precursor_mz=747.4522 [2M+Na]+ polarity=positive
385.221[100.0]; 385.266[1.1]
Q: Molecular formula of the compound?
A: C19H30N4O3
Q: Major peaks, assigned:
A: 385.221 C19H30N4NaO3+
Q: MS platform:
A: Bruker timsTOF Pro 2
Q: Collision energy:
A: 40 eV
Q: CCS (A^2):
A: 261.8
